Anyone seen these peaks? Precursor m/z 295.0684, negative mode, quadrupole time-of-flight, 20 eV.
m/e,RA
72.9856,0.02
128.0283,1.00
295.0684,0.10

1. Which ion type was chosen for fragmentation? [M-H]-
2. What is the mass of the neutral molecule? 296.0766
3. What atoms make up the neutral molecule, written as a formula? C12H16N4OS2
4. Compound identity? 3-(5-ethyl-1,3,4-thiadiazol-2-yl)-1-[2-(thiophen-2-yl)propan-2-yl]urea
5. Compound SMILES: CCc1nnc(NC(=O)NC(C)(C)c2cccs2)s1
